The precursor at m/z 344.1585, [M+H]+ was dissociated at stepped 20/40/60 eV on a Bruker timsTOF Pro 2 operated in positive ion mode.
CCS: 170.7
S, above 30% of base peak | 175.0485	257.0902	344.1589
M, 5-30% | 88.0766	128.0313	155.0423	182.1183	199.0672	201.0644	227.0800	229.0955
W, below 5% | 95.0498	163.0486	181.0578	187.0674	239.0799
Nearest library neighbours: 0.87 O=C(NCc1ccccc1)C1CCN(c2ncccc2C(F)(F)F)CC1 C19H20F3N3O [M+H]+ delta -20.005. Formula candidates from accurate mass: C11H26FN5O2S2 (+0.1 ppm), C16H20F3N3O2 (+1.3 ppm), C11H21ClF3N7 (+3.8 ppm); 53 CHNOPSFCl formulas within 10 ppm. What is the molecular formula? C16H20F3N3O2. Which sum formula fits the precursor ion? C16H21F3N3O2+. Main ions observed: 257.0902 C12H12F3N2O+; 229.0955 C11H12F3N2+; 201.0644 C9H8F3N2+; 182.1183 C10H16NO2+; 175.0485 C7H6F3N2+. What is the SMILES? O=C(C1CCN(c2ncccc2C(F)(F)F)CC1)N1CCOCC1.
